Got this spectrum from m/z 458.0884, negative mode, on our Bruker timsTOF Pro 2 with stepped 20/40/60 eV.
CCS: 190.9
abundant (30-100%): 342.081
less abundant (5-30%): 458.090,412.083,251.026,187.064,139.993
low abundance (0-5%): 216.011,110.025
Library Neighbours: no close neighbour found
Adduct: [M+HCOO]-
Formula: C19H18F3NO4S
Precursor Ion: C20H19F3NO6S-
Fragments: 412.083 C19H17F3NO4S-; 342.081 C18H16NO4S-; 251.026 C11H9NO4S-; 139.993 C6H4O2S-
Smiles: O=C(c1cccc(S(=O)(=O)Cc2ccccc2)c1)N1CCC(O)(C(F)(F)F)C1
